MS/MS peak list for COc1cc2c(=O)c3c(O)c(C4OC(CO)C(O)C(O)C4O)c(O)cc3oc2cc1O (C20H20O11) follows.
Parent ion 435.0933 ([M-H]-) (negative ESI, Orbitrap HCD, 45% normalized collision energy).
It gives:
258.017 : 29 (C13H6O6-)
259.025 : 58 (C13H7O6-)
271.025 : 34 (C14H7O6-)
272.033 : 999 (C14H8O6-)
273.041 : 31 (C14H9O6-)
287.020 : 28 (C14H7O7-)
299.020 : 28 (C15H7O7-)
300.028 : 103 (C15H8O7-)
304.023 : 46
315.051 : 547 (C16H11O7-)
327.051 : 22 (C17H11O7-)
330.038 : 71 (C16H10O8-)
345.062 : 181 (C17H13O8-)
